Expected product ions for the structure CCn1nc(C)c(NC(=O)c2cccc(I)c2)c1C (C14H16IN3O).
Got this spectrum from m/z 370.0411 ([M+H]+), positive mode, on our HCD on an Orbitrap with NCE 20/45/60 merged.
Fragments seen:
42.0335: 0.06; 94.0405: 0.12; 95.0597: 0.35 [C5H7N2+]; 104.0249: 0.07; 105.0328: 0.30 [C7H5O+]; 113.0701: 0.07; 123.0910: 0.63 [C7H11N2+]; 138.1020: 0.07 [C7H12N3+]; 220.9444: 0.27; 230.9295: 1.00 [C7H4IO+]; 342.0094: 0.07 [C12H13IN3O+]; 370.0409: 0.87 [C14H17IN3O+]
